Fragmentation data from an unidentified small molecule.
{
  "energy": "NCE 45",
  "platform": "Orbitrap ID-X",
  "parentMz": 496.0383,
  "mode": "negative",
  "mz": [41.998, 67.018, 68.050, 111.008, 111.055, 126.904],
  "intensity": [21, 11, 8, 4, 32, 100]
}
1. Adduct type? [M-H]-
2. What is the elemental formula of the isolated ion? C19H19IN3O5-
3. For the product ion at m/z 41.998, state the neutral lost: C18H19IN2O4
4. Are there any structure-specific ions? 41.998 = cyanate
5. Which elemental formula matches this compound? C19H20IN3O5
6. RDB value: 11
7. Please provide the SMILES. C1CN(C(=O)c2cc(I)ccc2NC(=O)c2ccco2)CCN1C(=O)OCC
8. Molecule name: ethyl 4-[2-(2-furoylamino)-5-iodobenzoyl]-1-piperazinecarboxylate
